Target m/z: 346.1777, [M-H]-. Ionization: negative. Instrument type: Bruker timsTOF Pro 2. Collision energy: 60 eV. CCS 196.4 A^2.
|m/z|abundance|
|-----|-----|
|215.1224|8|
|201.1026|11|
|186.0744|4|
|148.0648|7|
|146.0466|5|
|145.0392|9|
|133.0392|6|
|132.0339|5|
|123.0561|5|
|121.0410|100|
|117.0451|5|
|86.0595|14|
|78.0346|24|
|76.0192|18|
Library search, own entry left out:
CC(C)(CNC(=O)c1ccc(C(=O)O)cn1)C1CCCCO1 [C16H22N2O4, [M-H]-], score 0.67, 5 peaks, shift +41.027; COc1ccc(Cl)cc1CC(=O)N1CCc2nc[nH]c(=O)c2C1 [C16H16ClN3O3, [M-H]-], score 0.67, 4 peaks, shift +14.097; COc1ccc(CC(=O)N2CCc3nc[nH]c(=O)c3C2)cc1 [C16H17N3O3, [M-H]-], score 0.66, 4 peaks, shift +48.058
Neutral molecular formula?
C18H25N3O4
Give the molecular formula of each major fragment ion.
215.1224 C13H15N2O-, 148.0648 C8H8N2O-, 132.0339 C7H4N2O-, 123.0561 C6H7N2O-, 121.0410 C6H5N2O-, 117.0451 C7H5N2-, 78.0346 C5H4N-, 76.0192 C5H2N-
Substructure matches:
carboxylic acid, amide, tertiary amine, pyridine, morpholine
Assigned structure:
C1CCC(C(C)NC(=O)c2ccc(C(=O)O)cn2)(N2CCOCC2)C1
